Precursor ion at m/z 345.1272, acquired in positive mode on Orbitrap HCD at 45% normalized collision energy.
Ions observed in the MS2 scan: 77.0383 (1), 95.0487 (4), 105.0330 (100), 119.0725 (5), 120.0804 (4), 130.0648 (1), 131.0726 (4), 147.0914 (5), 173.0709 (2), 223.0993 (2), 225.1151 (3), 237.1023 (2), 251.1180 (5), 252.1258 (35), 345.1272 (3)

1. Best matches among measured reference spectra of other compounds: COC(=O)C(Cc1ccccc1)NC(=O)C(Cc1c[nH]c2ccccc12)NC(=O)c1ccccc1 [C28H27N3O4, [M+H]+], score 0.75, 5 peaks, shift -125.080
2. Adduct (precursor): [M+H]+
3. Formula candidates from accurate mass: C13H23F2O6P (-0.3 ppm), C18H20N2O3S (+1.3 ppm), C12H26Cl2N4OS (-1.5 ppm), C15H27ClF2S2 (-3.4 ppm); 41 CHNOPSFCl formulas within 5 ppm
4. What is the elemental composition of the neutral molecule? C18H20N2O3S
5. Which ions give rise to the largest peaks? 252.1258 C16H16N2O+, 251.1180 C16H15N2O+, 147.0914 C9H11N2+, 131.0726 C9H9N+, 120.0804 C8H10N+, 119.0725 C8H9N+, 105.0330 C7H5O+
6. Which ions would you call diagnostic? 105.0330 = benzoyl
7. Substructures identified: amide, aniline nitrogen, sulfonamide, benzene ring
8. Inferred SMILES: CCS(=O)(=O)Nc1ccc2c(c1)CN(C(=O)c1ccccc1)CC2
